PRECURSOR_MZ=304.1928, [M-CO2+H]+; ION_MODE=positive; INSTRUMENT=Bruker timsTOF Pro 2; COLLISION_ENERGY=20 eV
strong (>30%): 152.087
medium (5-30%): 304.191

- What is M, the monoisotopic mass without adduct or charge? 347.1758
- Predicted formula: C17H22FN5O2
- Assign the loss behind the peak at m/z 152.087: C7H12N4
- Compound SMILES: CN(C)c1ccc(F)cc1CN1CCCC(n2cc(C(=O)O)nn2)C1
